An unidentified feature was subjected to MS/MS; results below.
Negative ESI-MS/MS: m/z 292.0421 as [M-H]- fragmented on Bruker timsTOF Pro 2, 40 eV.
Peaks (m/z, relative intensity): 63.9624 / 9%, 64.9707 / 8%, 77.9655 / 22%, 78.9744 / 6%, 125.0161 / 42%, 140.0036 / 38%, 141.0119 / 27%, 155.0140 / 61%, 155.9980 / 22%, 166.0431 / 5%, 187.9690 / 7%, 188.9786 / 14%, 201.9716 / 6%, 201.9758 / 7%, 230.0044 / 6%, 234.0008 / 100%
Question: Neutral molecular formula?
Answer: C11H16ClNO4S
Question: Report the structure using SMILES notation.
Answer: COc1cc(C)c(Cl)cc1S(=O)(=O)NCCCO
